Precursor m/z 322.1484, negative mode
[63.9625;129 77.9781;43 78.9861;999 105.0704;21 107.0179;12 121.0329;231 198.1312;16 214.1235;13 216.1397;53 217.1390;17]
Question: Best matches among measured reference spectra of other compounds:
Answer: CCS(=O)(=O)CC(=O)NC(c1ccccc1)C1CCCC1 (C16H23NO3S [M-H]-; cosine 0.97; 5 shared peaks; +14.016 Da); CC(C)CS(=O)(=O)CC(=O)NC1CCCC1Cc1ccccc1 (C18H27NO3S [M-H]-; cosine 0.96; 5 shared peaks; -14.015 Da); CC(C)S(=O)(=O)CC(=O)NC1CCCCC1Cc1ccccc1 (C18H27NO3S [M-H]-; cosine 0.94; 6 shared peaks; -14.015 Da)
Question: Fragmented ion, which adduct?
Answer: [M-H]-
Question: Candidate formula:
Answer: C17H25NO3S
Question: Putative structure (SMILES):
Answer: C1CCC(NC(=O)CS(=O)(=O)C(C)C)(c2cccc(C)c2)C1
Question: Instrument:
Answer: Bruker timsTOF Pro 2
Question: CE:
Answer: 40 eV
Question: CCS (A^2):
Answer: 178.8
